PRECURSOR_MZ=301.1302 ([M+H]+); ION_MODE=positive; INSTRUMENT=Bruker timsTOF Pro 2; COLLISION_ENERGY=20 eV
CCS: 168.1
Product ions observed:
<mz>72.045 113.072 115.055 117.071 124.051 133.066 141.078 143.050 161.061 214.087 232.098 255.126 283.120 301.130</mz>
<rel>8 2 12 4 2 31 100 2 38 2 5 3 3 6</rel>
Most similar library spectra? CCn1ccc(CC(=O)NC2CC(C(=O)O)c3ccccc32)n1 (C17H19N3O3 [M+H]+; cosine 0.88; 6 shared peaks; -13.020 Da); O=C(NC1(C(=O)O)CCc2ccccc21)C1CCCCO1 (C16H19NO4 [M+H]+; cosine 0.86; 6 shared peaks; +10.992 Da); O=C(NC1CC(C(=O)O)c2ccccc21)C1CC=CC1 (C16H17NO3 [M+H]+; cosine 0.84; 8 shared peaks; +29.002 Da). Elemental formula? C15H16N4O3. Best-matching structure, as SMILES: O=C(CCn1ccnn1)NC1CC(C(=O)O)c2ccccc21. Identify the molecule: 3-[3-(1H-1,2,3-triazol-1-yl)propanamido]-2,3-dihydro-1H-indene-1-carboxylic acid.
